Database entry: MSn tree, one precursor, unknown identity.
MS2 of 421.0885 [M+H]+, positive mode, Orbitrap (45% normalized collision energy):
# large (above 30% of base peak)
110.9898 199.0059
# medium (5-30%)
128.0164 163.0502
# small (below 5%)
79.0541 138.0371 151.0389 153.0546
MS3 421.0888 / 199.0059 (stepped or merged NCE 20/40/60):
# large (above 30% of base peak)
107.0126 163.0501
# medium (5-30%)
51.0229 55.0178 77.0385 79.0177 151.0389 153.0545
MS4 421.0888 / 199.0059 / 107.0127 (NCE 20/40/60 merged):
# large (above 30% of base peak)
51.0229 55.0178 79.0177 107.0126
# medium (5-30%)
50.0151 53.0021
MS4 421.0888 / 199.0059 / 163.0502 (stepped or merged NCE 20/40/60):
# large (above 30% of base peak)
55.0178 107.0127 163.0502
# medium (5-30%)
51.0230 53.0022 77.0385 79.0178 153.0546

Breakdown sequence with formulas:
C19H21N2O5S2+, minus C11H14N2OS gives C8H7O4S+, minus C2H4O2S gives C6H3O2+
1. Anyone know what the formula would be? C19H20N2O5S2
2. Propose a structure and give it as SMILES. O=C(NC1CC2CC1CN2S(=O)(=O)c1ccc2c(c1)OCCO2)c1cccs1
